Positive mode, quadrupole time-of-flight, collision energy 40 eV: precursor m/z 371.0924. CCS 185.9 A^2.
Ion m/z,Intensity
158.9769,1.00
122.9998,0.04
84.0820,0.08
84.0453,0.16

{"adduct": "[M+H]+", "fragments": "158.9769 C7H5Cl2+; 122.9998 C7H4Cl+; 84.0820 C5H10N+; 84.0453 C4H6NO+", "diagnostic_ions": "84.0820 = tetrahydropyridinium (piperidine type)", "formula": "C17H20Cl2N2O3", "name": "5-{4-[(3,4-dichlorophenyl)methoxy]piperidine-1-carbonyl}pyrrolidin-2-one", "smiles": "O=C1CCC(C(=O)N2CCC(OCc3ccc(Cl)c(Cl)c3)CC2)N1"}
